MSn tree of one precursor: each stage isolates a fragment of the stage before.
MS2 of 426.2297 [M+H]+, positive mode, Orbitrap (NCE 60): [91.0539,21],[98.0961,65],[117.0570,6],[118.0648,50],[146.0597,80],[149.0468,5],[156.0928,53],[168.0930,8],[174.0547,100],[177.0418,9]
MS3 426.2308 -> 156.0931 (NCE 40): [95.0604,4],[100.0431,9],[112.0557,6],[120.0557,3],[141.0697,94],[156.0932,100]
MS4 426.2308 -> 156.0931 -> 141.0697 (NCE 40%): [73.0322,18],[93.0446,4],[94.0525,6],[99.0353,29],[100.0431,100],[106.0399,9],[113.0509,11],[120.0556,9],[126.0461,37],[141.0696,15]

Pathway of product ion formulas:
C23H29FN5O2+ -(C16H18N2O2)-> C7H11FN3+ -(CH3)-> C6H8FN3+
Top-ranked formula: C23H28FN5O2
SMILES: CCc1ncnc(N(C)CC2CCN(C(=O)c3[nH]c4ccccc4c3OC)CC2)c1F
